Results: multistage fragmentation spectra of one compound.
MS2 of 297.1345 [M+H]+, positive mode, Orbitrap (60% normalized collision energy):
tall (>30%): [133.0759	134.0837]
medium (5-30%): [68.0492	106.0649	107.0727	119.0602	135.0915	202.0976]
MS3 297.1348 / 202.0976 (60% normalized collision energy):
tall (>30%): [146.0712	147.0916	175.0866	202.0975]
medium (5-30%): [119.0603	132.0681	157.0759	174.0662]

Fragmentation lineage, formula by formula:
C16H17N4O2+, minus C5H5NO gives C11H12N3O+
Q: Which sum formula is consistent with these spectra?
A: C16H16N4O2
Q: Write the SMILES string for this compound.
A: O=C(c1cc(=O)[nH]c(C2CC2)n1)N1CCCc2ncccc21
